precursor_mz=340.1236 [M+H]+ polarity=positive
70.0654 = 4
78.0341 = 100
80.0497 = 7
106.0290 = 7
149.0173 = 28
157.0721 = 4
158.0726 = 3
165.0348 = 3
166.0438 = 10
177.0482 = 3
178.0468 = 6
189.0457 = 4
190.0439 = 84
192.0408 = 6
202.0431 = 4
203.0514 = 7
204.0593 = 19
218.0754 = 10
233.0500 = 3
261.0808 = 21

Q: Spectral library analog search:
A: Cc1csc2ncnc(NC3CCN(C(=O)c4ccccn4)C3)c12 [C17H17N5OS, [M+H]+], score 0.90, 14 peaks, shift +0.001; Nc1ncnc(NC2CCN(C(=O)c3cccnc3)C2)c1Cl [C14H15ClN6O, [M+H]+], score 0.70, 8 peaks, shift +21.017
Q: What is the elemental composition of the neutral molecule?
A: C17H17N5OS
Q: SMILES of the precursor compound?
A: Cc1cc2c(NC3CCN(C(=O)c4ccccn4)C3)ncnc2s1
Q: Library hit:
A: N-{6-methylthieno[2,3-d]pyrimidin-4-yl}-1-(pyridine-2-carbonyl)pyrrolidin-3-amine
Q: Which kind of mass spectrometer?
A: Bruker timsTOF Pro 2
Q: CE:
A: 60 eV
Q: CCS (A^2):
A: 178.6
